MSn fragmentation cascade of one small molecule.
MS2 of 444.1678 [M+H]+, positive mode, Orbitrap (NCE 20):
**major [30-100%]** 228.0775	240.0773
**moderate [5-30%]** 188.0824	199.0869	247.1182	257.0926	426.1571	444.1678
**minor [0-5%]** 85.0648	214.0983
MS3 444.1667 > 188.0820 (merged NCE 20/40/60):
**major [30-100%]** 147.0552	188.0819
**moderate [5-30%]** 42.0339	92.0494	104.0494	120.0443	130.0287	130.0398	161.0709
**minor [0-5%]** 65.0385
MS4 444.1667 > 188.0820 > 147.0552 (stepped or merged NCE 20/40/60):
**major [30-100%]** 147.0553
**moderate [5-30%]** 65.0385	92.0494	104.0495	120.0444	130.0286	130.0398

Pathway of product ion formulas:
C24H22N5O4+ -(C14H12N2O3)-> C10H10N3O+ -(C2H3N)-> C8H7N2O+
{"formula": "C24H21N5O4", "class": "Benzodiazines", "np_class": "Alkaloids / Anthranilic acid alkaloids", "smiles": "CC1NC2N(C1=O)c1ccccc1C21CC2C(=O)N(C)C(O1)c1nc3ccccc3c(=O)n12", "name": "Cottoquinazoline F", "reported_from": "Aspergillus fischeri"}
